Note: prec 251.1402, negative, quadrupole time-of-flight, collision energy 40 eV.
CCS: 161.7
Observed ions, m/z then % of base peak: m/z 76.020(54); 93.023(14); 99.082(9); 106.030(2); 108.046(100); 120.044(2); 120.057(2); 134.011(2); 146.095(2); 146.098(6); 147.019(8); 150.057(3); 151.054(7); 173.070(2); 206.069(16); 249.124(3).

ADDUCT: [M-H]-
NEUTRAL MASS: 252.1474
CANDIDATE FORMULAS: C13H20N2O3 (+0.3 ppm), C8H21ClN6O (+3.7 ppm), C11H17FN6 (-9.5 ppm); 9 CHNOPSFCl formulas within 10 ppm
FORMULA: C13H20N2O3
FRAGMENTS: 108.046 C6H6NO-, 93.023 C5H3NO-, 76.020 C5H2N-
GROUPS: amide, alcohol, methoxy, pyridine
SMILES: COc1ccc(C(=O)NC(C)(CO)C(C)C)cn1
NAME: N-(1-hydroxy-2,3-dimethylbutan-2-yl)-6-methoxypyridine-3-carboxamide
